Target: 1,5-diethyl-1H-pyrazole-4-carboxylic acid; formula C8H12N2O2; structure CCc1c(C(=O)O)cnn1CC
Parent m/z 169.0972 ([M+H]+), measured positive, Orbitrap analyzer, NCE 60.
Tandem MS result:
high (>30%): [69.044]
mid (5-30%): [41.038, 42.034, 56.049, 82.052, 83.060, 95.024, 97.076, 123.055, 141.065]
low (<5%): [43.054, 68.013, 68.049, 95.060, 109.039, 109.076, 121.039]
